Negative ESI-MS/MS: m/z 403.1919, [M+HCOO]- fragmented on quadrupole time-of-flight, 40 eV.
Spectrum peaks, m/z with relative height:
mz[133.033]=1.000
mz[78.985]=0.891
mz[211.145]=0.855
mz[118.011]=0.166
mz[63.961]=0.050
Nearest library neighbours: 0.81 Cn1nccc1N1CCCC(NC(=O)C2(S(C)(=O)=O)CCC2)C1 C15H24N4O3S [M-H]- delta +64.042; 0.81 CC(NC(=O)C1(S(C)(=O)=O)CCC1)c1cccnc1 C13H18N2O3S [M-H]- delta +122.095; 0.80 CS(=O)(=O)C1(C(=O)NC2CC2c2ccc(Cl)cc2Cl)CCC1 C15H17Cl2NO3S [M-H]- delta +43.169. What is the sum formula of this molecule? C17H30N2O4S. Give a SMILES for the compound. CS(=O)(=O)C1CCCN(C(=O)NC2CCOC3(CCCCC3)C2)C1.
